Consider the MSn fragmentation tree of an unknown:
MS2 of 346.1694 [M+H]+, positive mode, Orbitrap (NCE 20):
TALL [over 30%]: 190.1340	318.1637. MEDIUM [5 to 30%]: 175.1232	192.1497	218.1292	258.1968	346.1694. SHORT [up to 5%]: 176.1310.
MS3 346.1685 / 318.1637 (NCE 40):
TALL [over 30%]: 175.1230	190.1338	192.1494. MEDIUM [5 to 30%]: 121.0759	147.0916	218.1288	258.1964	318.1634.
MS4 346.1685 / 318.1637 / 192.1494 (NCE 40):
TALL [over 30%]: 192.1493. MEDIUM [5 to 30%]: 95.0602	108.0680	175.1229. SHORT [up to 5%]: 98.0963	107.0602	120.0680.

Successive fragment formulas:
C17H24N5OS+, minus N2 gives C17H24N3OS+, minus C6H6OS gives C11H18N3+
Best-fit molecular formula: C17H23N5OS. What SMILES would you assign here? CCCc1nnsc1C(=O)NCC1CCN(c2ccncc2)CC1.
